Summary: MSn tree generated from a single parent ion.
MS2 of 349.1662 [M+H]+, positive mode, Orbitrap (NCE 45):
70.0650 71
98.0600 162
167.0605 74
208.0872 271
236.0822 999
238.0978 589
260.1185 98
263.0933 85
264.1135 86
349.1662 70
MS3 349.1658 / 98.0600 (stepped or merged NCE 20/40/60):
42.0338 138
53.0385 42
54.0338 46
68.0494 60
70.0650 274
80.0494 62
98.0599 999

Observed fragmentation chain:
C20H21N4O2+, minus C15H13N3O gives C5H8NO+
FORMULA	C20H20N4O2
SMILES	Cc1nn(-c2ccccc2)c2ncc(C(=O)N3CCOCC34CC4)cc12
